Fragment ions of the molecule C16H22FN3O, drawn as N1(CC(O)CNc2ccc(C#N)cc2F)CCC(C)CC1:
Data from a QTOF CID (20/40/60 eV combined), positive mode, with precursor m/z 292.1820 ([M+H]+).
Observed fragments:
292.1828(100)
149.0515(47)
112.1126(42)
156.1388(33)
102.0341(17)
126.1283(7)
70.0655(7)
100.1125(3)
69.0703(2)
CCS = 172.3
